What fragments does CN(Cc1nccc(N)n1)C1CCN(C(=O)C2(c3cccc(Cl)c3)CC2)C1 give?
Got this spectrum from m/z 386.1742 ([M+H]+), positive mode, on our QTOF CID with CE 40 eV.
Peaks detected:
96.045  10% <C5H6NO+>
96.056  12% <C4H6N3+>
115.055  21% <C9H7+>
116.062  19% <C9H8+>
123.067  6% <C5H7N4+>
137.083  8% <C6H9N4+>
138.091  7% <C8H12NO+>
139.099  28% <C6H11N4+>
151.032  100% <C9H8Cl+>
179.027  12% <C10H8ClO+>
220.090  19% <C13H15ClN+>
222.081  10%
248.084  14% <C14H15ClNO+>
386.176  10% <C20H25ClN5O+>
CCS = 183.7
